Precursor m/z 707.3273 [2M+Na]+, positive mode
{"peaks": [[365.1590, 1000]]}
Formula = C18H22N4O3
Rdbe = 10
Instrument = Bruker timsTOF Pro 2
Collision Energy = stepped 20/40/60 eV
Ccs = 272.6
